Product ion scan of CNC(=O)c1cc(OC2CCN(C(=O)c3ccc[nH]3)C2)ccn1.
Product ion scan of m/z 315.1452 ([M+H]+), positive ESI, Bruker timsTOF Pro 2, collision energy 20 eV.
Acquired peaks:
315.146:44 248.103:4 222.125:49 179.046:2 163.088:75 153.067:100 135.056:13 96.045:5 94.030:10 70.067:13
